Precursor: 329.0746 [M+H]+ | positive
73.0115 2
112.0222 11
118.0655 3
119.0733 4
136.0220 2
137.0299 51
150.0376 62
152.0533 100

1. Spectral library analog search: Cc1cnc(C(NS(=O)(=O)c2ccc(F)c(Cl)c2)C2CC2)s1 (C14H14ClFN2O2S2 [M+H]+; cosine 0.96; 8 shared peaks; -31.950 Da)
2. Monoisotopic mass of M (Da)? 328.0664
3. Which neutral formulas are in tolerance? C8H17Cl2F3N4O2 (-2.3 ppm), C12H16N4O3S2 (+2.9 ppm), C7H16F3N2O7P (+7.9 ppm); 93 CHNOPSFCl formulas within 10 ppm
4. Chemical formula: C12H16N4O3S2
5. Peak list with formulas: 152.0533 C8H10NS+, 150.0376 C8H8NS+, 137.0299 C7H7NS+
6. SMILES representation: Cc1cnc(C(NS(=O)(=O)c2c(N)noc2C)C2CC2)s1
7. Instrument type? Bruker timsTOF Pro 2
8. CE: 40 eV
9. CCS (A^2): 168.5
